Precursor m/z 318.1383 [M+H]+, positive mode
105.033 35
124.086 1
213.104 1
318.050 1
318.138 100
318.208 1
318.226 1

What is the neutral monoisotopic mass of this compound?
317.1310
Which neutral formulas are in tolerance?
C15H19N5OS (0.0 ppm), C11H24FNO6S (+0.6 ppm), C7H21ClFN9S (-0.9 ppm), C12H26ClFNO3P (-4.0 ppm), C17H20ClN3O (+4.8 ppm); 21 CHNOPSFCl formulas within 5 ppm
Chemical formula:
C15H19N5OS
Precursor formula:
C15H20N5OS+
Interpreted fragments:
105.033 C7H5O+
Can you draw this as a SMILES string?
CCNc1nc(NCC)nc(SCC(=O)c2ccccc2)n1
Instrument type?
Orbitrap ID-X
Which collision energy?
20% (normalized)
